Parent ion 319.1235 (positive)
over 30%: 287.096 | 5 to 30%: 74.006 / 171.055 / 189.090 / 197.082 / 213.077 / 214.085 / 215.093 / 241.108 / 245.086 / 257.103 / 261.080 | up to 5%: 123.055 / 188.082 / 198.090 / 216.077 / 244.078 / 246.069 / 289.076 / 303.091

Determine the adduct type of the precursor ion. [M+H]+. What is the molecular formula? C15H18N4O2S. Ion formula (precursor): C15H19N4O2S+. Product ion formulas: 287.096 C14H15N4OS+, 261.080 C12H13N4OS+, 257.103 C13H13N4O2+, 246.069 C12H12N3OS+, 245.086 C12H13N4S+, 241.108 C13H13N4O+, 198.090 C11H10N4+, 197.082 C11H9N4+. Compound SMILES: Cc1cnc(SC)nc1Nc1cc(NC(C)=O)ccc1OC. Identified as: N-(4-methoxy-3-{[5-methyl-2-(methylsulfanyl)pyrimidin-4-yl]amino}phenyl)acetamide. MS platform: Orbitrap ID-X. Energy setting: 60% (normalized).
